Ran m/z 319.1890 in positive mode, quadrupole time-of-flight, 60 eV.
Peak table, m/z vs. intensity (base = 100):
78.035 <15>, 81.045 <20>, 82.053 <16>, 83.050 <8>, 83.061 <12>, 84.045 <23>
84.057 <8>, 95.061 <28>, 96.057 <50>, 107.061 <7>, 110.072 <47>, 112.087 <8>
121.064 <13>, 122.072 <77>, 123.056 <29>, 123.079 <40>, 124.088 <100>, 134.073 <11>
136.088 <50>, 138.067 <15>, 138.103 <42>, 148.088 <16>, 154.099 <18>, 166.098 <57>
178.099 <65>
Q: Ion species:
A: [M+H]+
Q: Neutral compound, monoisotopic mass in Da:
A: 318.1804
Q: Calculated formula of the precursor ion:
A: C15H23N6O2+
Q: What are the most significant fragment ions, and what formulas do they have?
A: 178.099 C9H12N3O+; 124.088 C6H10N3+; 122.072 C6H8N3+
Q: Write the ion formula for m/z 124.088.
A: C6H10N3+
Q: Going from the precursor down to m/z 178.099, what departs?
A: C6H11N3O
Q: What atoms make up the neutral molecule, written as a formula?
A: C15H22N6O2
Q: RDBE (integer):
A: 8
Q: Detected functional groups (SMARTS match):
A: methoxy; aniline nitrogen; pyrimidine
Q: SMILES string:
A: COc1cc(C)nc(N(C)CC2OCCC2c2nc(C)n[nH]2)n1
